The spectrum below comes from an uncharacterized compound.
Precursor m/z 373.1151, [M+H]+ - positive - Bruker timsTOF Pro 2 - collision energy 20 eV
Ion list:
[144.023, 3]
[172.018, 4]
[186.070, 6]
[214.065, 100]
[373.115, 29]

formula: C15H18F2N4O3S
smiles: CCCn1c(O)nnc1SC(C)C(=O)Nc1ccc(OC(F)F)cc1
